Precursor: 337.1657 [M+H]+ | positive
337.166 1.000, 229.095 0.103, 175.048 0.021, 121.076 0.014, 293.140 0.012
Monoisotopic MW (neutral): 336.1586. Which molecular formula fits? C19H20N4O2. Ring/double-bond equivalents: 12. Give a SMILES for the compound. c1ccc(CCc2nc(-c3ccnc(N4CCOCC4)c3)no2)cc1. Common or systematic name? 4-{4-[5-(2-PHENYLETHYL)-1,2,4-OXADIAZOL-3-YL]PYRIDIN-2-YL}MORPHOLINE. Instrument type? Orbitrap ID-X. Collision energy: NCE 20.
